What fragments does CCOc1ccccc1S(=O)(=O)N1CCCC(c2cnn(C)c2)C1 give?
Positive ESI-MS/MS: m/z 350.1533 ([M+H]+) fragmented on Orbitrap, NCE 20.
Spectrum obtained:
95.0602:5 (C5H7N2+)
141.0004:4 (C6H5O2S+)
149.1072:42 (C9H13N2+)
214.0533:3 (C9H12NO3S+)
268.1002:3 (C13H18NO3S+)
350.1532:100 (C17H24N3O3S+)
